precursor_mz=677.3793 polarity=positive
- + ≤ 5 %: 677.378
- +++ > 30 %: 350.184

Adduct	[2M+Na]+
Formula	C19H25N3O2
Precursor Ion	C38H50N6NaO4+
Fragments	350.184 C19H25N3NaO2+
Instrument	Bruker timsTOF Pro 2
Collision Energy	20 eV
Ccs	256.4
